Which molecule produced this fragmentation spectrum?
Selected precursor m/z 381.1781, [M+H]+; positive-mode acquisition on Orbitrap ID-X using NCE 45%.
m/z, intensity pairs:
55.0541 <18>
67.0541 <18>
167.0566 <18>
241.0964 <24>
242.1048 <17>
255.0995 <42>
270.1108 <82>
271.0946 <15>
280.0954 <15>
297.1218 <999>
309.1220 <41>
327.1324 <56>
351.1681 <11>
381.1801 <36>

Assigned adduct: [M+H]+. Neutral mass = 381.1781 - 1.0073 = 380.1708 Da.
Considering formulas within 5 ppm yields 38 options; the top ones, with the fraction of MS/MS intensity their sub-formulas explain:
C18H20N8O2 -0.3 ppm, 100%
C20H23F3N2O2 -0.9 ppm, 99%
C15H21FN8O3 -3.3 ppm, 100%
C16H33N2O2PS2 -3.4 ppm, 99%
Candidate C18H20N8O2 preferred (-0.3 ppm, RDBE 13); candidates such as C15H21FN8O3 achieve the same coverage only with more heteroatom kinds.
Can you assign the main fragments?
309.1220 C14H13N8O+, loss of C4H8O
297.1218 C13H13N8O+, loss of C5H8O
Verdict: c12nc(Nc3cn4ncnc4cc3C)ncc1n(C)c(=O)n2C1CCOCC1 (formula C18H20N8O2).
Which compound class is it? Purines and purine derivatives
